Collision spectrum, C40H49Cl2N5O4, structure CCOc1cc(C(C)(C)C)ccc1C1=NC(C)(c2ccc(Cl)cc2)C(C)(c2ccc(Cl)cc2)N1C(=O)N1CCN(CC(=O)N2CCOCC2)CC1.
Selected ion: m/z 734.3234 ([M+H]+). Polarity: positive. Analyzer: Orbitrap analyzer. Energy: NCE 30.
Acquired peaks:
240.1346 999
212.1400 141
127.0863 44
125.0708 203
